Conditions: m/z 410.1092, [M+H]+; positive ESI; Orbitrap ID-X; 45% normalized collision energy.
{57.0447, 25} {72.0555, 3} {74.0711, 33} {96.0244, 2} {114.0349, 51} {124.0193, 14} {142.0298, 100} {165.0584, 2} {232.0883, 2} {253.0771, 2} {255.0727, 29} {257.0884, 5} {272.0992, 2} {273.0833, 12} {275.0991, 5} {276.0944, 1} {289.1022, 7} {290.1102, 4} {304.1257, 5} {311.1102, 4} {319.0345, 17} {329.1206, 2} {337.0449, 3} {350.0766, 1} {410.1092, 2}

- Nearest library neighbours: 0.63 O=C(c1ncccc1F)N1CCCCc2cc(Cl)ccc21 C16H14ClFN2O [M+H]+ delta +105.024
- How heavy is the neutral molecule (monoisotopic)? 409.1020
- Which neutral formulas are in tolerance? C17H17F2N5O3S (-0.2 ppm), C21H20N3O2PS (+1.3 ppm), C11H17ClFN9O5 (-1.5 ppm), C13H24N5O4PS2 (+2.9 ppm); 91 CHNOPSFCl formulas within 5 ppm
- Formula: C17H17F2N5O3S
- Structural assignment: CN1C(N)=NC(C)(c2cc(NC(=O)c3ccc(F)cn3)ccc2F)CS1(=O)=O
- Identity: Verubecestat
